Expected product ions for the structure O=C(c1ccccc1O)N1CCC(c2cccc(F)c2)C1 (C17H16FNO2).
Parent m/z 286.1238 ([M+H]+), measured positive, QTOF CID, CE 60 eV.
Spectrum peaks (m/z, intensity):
121.030 <100%> C7H5O2+; 109.046 <52%> C7H6F+;
93.034 <44%>; 133.046 <12%> C9H6F+;
134.054 <8%> C9H7F+; 83.030 <7%>;
128.062 <6%> C10H8+; 146.053 <4%> C10H7F+
